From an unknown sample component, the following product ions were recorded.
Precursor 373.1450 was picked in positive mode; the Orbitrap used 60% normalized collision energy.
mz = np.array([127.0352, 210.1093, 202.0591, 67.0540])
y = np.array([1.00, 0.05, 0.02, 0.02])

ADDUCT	[M+H]+
FORMULA	C17H17F5N4
CLASS	Organoheterocyclic compounds > Piperidines > Benzylpiperidines
SMILES	Fc1ccc(CN2CCC(Nc3ccc(C(F)(F)F)nn3)CC2)cc1F
